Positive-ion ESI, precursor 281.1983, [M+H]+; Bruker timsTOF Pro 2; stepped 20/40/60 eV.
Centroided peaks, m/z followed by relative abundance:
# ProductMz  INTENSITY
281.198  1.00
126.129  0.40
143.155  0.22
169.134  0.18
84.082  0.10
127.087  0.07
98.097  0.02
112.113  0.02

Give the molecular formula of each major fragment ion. 169.134 C9H17N2O+; 143.155 C8H19N2+; 127.087 C6H11N2O+; 126.129 C8H16N+; 84.082 C5H10N+. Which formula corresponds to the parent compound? C14H24N4O2. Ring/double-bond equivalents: 5. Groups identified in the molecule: tertiary amine; urea; pyrrolidine. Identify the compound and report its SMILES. CCCN1CCCC1CNC(=O)Nc1c(C)noc1C. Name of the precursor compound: 1-(3,5-dimethyl-1,2-oxazol-4-yl)-3-{[(2S)-1-propylpyrrolidin-2-yl]methyl}urea.
